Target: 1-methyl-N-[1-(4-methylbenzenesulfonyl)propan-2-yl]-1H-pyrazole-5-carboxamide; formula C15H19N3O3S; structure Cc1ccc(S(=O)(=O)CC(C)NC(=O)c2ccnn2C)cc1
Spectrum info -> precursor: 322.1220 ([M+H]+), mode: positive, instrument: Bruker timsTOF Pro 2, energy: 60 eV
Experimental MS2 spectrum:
strong (>30%): 109.040 95.061
medium (5-30%): 91.054 81.045 83.061
weak (<5%): 94.040 124.051 123.092 95.024 152.082
CCS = 178.3
